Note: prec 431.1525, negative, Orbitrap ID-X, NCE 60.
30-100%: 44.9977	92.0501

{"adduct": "[M+HCOO]-", "formula": "C23H19FN4O", "precursor_ion": "C24H20FN4O3-", "groups": "amide; benzene ring; pyridine; pyrazole; aryl fluoride", "smiles": "O=C(Cc1cccnc1)NCc1cn(-c2ccccc2)nc1-c1ccc(F)cc1"}
